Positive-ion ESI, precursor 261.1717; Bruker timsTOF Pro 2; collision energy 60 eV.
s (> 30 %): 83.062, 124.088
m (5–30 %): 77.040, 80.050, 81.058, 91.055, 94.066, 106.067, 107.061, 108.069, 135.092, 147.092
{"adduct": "[M+H]+", "formula": "C14H20N4O", "smiles": "Cc1cc(NC2CCC(=O)NC2C2CC2)nc(C)n1"}
